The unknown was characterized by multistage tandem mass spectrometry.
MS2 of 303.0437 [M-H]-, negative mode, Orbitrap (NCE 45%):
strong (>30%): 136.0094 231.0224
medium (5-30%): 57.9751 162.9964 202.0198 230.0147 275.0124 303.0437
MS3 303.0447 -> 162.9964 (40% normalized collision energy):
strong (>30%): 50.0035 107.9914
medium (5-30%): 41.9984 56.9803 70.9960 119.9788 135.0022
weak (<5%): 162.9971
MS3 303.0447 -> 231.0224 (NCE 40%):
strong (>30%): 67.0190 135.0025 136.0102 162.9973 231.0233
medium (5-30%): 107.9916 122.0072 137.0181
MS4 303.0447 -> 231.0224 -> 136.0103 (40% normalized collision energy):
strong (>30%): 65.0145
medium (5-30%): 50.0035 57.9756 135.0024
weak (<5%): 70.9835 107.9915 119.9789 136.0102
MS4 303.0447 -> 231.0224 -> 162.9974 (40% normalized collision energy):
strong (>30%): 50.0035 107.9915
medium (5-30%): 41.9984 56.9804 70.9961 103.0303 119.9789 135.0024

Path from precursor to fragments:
C14H11N2O4S- -(C7H8O3)-> C7H3N2OS-
C14H11N2O4S- -(C3H4O2)-> C11H7N2O2S- -(C5H3O2)-> C6H4N2S-
C14H11N2O4S- -(C3H4O2)-> C11H7N2O2S- -(C4H4O)-> C7H3N2OS-
Formula: C14H12N2O4S
Smiles: N#Cc1c(NC(=O)c2ccco2)sc(C(=O)OCC)c1C
